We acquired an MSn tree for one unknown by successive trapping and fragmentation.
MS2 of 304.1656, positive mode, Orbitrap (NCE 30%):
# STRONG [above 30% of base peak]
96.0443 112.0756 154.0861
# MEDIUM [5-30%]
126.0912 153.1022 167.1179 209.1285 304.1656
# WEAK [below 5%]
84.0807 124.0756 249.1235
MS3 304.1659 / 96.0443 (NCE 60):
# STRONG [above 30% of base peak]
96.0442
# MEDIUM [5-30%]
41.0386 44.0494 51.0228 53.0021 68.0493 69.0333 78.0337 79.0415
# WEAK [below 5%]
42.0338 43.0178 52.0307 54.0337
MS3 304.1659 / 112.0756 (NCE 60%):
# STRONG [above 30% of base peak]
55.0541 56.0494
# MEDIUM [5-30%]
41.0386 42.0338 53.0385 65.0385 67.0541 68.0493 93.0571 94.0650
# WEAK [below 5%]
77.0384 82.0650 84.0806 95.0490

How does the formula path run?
C16H22N3O3+, minus C11H16N2O2 gives C5H6NO+
C16H22N3O3+, minus C10H12N2O2 gives C6H10NO+
ADDUCT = [M+H]+
FORMULA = C16H21N3O3
SMILES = CC(=O)N1CCC(C(=O)N2CC(Oc3ccncc3)C2)CC1
